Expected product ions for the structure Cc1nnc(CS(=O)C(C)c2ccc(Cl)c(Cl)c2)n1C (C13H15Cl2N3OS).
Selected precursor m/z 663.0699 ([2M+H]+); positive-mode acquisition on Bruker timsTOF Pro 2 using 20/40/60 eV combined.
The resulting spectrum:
LARGE (> 30 %)	111.0782, 160.0559 [C5H10N3OS+], 332.0393 [C13H16Cl2N3OS+]
